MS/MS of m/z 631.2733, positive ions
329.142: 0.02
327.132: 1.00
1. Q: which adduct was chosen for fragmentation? [2M+Na]+
2. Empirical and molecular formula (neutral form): C16H20N2O4
3. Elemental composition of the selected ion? C32H40N4NaO8+
4. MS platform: Bruker timsTOF Pro 2
5. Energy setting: 40 eV
6. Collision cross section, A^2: 236.5
